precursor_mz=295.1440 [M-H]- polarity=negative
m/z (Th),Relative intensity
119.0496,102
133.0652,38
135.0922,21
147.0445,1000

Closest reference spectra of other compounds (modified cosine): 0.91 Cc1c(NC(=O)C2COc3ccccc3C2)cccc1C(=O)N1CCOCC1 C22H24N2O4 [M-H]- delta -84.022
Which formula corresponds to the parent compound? C18H20N2O2
Connectivity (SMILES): CNCc1cccc(NC(=O)C2COc3ccccc3C2)c1
What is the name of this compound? N-{3-[(methylamino)methyl]phenyl}-3,4-dihydro-2H-1-benzopyran-3-carboxamide
Instrument: Orbitrap ID-X
CE: NCE 30%
